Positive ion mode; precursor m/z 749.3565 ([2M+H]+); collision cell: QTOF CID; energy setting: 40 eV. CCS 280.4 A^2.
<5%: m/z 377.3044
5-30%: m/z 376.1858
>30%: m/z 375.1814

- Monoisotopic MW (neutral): 374.1743
- Which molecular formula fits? C22H22N4O2
- Major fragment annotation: 375.1814 C22H23N4O2+
